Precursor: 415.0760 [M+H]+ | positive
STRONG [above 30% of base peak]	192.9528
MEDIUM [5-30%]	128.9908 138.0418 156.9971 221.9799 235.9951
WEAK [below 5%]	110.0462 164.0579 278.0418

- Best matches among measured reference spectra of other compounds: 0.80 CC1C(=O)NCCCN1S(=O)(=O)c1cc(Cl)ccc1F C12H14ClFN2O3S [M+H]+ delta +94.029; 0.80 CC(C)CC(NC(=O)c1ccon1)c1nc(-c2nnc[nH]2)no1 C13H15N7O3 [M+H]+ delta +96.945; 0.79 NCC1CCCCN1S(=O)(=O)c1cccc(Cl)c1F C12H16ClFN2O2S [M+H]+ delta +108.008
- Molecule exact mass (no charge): 414.0677
- Which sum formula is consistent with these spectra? C15H16ClFN6O3S
- Moieties: sulfonamide; benzene ring; aryl fluoride; aryl chloride
- 2D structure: CC(C)CC(NS(=O)(=O)c1ccc(F)c(Cl)c1)c1nc(-c2nnc[nH]2)no1
- Instrument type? Bruker timsTOF Pro 2
- CE: 40 eV
- CCS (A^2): 198.8
